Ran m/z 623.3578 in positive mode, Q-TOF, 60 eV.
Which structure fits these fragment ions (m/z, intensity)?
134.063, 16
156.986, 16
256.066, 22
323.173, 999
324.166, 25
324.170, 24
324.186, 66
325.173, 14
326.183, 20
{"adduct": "[2M+Na]+", "formula": "C18H24N2O2"}
